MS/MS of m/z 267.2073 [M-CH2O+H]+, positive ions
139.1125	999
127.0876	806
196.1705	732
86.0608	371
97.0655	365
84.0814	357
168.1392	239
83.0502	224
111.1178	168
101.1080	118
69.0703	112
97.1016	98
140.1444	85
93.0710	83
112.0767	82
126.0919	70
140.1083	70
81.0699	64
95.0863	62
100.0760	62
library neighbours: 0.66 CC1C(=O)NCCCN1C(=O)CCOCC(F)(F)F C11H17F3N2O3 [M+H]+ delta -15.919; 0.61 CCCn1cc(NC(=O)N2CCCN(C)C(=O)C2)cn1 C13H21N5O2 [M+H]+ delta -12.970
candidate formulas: C13H29FN2O4 (-1.8 ppm), C16H28N2O3 (+2.0 ppm), C14H30F2N2S (+2.7 ppm), C11H29ClN6O (+4.9 ppm), C16H31ClF2 (+7.9 ppm); 10 CHNOPSFCl formulas within 10 ppm
formula: C16H28N2O3
smiles: CCOC(=O)CCCCN1CCC(N2CCCC2=O)CC1
instrument: Bruker timsTOF Pro 2
collision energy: 40 eV
ccs: 164.3
